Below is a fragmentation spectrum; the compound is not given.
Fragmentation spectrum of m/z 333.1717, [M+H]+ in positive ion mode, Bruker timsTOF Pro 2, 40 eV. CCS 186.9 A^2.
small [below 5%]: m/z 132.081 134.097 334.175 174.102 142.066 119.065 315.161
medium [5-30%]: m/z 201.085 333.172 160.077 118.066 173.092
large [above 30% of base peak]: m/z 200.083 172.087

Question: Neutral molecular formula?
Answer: C20H20N4O
Question: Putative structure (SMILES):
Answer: C(C(=O)N1c2ccccc2CC1C)c1nnc(-c2ccccc2)n1C
Question: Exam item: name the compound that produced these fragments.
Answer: 1-(2-methyl-2,3-dihydro-1H-indol-1-yl)-2-(4-methyl-5-phenyl-4H-1,2,4-triazol-3-yl)ethan-1-one
